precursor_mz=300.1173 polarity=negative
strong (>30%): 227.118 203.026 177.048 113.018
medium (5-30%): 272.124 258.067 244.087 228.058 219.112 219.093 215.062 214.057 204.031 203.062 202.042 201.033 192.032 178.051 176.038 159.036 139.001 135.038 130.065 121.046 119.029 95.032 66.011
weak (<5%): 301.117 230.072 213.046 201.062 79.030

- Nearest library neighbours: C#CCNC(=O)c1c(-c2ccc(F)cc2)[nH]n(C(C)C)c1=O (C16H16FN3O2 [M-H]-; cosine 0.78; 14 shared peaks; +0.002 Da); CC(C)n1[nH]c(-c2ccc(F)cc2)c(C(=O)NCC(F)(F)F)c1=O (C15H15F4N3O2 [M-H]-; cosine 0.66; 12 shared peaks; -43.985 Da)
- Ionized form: [M-H]-
- What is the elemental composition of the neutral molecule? C16H19N3OS
- Fragment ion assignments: 272.124 C15H18N3S-; 130.065 C9H8N-; 113.018 C4H5N2S-
- Which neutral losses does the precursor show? CO (carbon monoxide) to 272.124
- Which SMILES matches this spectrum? Cc1nnc(CC(=O)NCC2(c3ccccc3)CCC2)s1
- Instrument: Bruker timsTOF Pro 2
- Collision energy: 40 eV
- CCS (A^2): 176.1
